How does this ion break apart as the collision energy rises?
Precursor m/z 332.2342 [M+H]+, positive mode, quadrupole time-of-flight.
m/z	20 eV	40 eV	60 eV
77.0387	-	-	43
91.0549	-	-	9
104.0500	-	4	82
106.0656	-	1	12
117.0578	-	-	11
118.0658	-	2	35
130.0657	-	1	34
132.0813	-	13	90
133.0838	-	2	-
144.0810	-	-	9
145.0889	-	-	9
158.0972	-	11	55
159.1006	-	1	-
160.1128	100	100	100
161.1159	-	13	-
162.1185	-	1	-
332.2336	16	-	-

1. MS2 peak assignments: 160.1128 C11H14N+, 158.0972 C11H12N+, 132.0813 C9H10N+, 130.0657 C9H8N+, 118.0658 C8H8N+, 117.0578 C8H7N+, 106.0656 C7H8N+, 104.0500 C7H6N+
2. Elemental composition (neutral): C19H29N3O2
3. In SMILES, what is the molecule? C1C(N(C)CC(O)CN2CCCC2=O)CCCN1c1ccccc1
4. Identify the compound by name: 1-{2-hydroxy-3-[methyl(1-phenylpiperidin-3-yl)amino]propyl}pyrrolidin-2-one
